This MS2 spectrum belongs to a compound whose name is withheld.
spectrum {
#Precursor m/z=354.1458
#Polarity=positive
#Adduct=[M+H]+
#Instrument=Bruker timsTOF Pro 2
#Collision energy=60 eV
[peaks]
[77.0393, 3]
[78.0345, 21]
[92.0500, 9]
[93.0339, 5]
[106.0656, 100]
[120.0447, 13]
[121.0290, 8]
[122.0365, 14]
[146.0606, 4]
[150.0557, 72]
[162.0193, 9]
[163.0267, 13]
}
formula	C19H19N3O4
groups	amide, lactam, benzene ring, pyridine
smiles	CC(NC(=O)C1CC(=O)N(c2ccc3c(c2)OCO3)C1)c1ccccn1
